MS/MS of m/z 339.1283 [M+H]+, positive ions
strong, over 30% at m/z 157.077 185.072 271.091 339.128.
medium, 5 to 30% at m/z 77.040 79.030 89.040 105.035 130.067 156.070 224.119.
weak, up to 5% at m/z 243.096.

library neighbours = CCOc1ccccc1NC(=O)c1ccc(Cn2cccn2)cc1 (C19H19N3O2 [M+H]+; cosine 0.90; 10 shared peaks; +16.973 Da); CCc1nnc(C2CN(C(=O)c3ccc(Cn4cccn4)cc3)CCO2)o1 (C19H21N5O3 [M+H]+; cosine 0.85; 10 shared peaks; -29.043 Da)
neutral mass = 338.1201
formula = C18H18N4OS
precursor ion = C18H19N4OS+
diagnostic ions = 105.035 = benzoyl, 77.040 = phenyl
groups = amide; benzene ring; pyrazole; thiazole
smiles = Cc1csc(N(C(=O)c2ccc(Cn3cccn3)cc2)C2CC2)n1
instrument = Bruker timsTOF Pro 2
collision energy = 20/40/60 eV combined
ccs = 182.5
